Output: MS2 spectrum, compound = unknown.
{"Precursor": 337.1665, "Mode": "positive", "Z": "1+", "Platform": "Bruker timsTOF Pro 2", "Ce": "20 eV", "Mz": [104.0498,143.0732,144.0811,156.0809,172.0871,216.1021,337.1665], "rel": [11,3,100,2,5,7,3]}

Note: [M+H]+ assumed; M = 337.1665 - 1.0073 = 336.1592 Da.
10 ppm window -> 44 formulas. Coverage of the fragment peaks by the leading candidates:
C16H21FN4O3 -1.6 ppm, 100%
C19H20N4O2 +1.8 ppm, 100%
C9H18F2N10O2 +3.0 ppm, 100%
Coverage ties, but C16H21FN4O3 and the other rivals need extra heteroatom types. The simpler C19H20N4O2 is right (+1.8 ppm; RDBE 12).
The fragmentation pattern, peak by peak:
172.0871 C10H10N3+, loss of C9H11NO2
144.0811 C10H10N+, loss of C9H11N3O2
143.0732 C10H9N+, loss of C9H12N3O2
104.0498 C7H6N+, loss of C12H15N3O2
Parts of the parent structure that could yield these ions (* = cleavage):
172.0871 *C(C)c1cn(-c2ccccc2)nn1
104.0498 *Cc1cccc(N*)c1
Correct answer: COC(=O)Cc1cccc(NC(C)c2cn(-c3ccccc3)nn2)c1 with formula C19H20N4O2
